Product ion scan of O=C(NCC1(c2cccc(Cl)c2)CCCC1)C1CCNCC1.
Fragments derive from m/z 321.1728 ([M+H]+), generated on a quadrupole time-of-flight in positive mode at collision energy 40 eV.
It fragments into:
minor [0-5%]: 68.050 [C4H6N+]; 81.070 [C6H9+]; 151.031 [C9H8Cl+]; 193.078 [C12H14Cl+]
moderate [5-30%]: 94.066 [C6H8N+]; 125.016 [C7H6Cl+]
major [30-100%]: 84.081 [C5H10N+]; 112.077 [C6H10NO+]
